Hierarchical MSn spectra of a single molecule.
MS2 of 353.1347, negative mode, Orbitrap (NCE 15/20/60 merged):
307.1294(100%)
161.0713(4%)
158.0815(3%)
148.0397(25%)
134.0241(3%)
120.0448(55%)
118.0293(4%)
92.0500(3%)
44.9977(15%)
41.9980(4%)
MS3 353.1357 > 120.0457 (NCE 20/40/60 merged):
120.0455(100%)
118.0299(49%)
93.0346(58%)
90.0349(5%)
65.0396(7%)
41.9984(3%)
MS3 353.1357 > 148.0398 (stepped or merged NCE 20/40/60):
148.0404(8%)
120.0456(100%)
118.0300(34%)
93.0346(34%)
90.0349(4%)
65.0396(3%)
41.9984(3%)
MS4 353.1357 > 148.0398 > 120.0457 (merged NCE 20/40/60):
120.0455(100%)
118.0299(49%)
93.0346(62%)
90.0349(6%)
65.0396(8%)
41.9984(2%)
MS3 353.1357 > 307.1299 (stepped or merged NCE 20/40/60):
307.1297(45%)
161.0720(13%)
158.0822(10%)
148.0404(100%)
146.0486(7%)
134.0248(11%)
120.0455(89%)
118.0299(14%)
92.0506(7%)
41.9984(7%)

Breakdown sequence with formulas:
C16H21N2O7- -(C9H15NO6)-> C7H6NO-
C16H21N2O7- -(C8H15NO5)-> C8H6NO2- -(CO)-> C7H6NO-
C16H21N2O7- -(CH2O2)-> C15H19N2O5-
adduct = [M+HCOO]-
formula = C15H20N2O5
smiles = C(C)(O)(CCOC)CNC(=O)Cn1c(=O)oc2ccccc21
